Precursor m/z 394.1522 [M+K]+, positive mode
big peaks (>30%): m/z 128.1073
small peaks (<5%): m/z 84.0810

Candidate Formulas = C18H27F2N3S (-0.9 ppm), C20H25N3O3 (-1.5 ppm), C16H31ClFNO4 (-9.9 ppm); 45 CHNOPSFCl formulas within 10 ppm
Formula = C20H25N3O3
Smiles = Cc1ccc(OCC(=O)NC2CCC(Oc3cnccn3)CC2)cc1C
Instrument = Bruker timsTOF Pro 2
Collision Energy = 40 eV
Ccs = 176.5
